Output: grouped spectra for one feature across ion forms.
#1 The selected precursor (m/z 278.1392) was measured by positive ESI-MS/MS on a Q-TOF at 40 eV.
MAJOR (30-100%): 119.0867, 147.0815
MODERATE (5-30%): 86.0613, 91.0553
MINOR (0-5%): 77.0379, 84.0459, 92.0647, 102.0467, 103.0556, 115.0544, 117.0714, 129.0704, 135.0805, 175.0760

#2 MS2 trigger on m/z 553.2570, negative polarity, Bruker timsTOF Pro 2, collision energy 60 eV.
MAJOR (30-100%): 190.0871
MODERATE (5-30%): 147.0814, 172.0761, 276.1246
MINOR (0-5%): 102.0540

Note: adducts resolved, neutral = 277.1319 from 278.1392 as [M+H]+; 277.1321 from 553.2570 as [2M-H]-.
Formula:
C15H19NO4
Major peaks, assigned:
from the [M+H]+ precursor, 147.0815 C10H11O+; 129.0704 C10H9+; 119.0867 C9H11+; 91.0553 C7H7+; 86.0613 C4H8NO+
Which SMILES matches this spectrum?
Cc1cc2c(cc1C)OC(C(=O)NCC(C)C(=O)O)C2
